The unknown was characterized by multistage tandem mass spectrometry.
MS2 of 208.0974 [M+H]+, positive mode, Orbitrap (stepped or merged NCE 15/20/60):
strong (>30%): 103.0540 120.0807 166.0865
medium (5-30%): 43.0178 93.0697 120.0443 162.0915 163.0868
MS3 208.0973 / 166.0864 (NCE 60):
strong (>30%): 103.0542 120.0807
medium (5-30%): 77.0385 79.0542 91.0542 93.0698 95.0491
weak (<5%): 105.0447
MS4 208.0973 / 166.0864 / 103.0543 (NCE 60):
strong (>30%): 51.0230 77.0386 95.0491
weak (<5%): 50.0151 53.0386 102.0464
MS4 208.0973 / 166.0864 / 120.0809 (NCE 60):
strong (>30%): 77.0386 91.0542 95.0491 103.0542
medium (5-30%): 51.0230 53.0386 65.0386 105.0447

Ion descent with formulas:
C11H14NO3+, minus C2H2O gives C9H12NO2+, minus CH5NO2 gives C8H7+
C11H14NO3+, minus C2H2O gives C9H12NO2+, minus CH2O2 gives C8H10N+
FORMULA	C11H13NO3
CLASS	Amino acids, peptides, and analogues
NP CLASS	Amino acids and Peptides; Small peptides; Dipeptides
SMILES	C(C)(=O)NC(Cc1ccccc1)C(=O)O
NAME	N-Acetyl-L-phenylalanine
REPORTED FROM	Caenorhabditis elegans
